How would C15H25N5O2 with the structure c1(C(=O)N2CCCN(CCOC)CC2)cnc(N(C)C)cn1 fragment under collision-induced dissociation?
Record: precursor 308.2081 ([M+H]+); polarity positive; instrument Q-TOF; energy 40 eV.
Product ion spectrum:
idx,质荷比,相对强度 (%)
1,95.061,100
2,150.067,90
3,122.072,37
4,80.038,14
5,207.125,5
6,149.083,5
7,116.107,3
8,193.109,2
9,140.083,2
CCS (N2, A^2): 173.8
